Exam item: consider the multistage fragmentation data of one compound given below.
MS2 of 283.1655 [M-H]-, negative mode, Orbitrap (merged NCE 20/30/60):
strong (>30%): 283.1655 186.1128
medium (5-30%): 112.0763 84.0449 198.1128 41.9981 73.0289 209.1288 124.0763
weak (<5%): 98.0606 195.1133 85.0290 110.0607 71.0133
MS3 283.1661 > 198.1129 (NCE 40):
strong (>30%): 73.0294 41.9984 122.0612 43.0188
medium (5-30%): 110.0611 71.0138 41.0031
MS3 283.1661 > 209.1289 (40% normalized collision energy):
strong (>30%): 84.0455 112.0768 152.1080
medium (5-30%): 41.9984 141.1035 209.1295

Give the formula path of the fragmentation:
C14H23N2O4- -(C4H7NO)-> C10H16NO3-
C14H23N2O4- -(C3H6O2)-> C11H17N2O2-
Question: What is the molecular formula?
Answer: C14H24N2O4
Question: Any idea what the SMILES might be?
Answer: CC(O)(CO)CNC(=O)C1CCCN(C(=O)C2CC2)C1
Question: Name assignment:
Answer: 1-cyclopropanecarbonyl-N-(2,3-dihydroxy-2-methylpropyl)piperidine-3-carboxamide
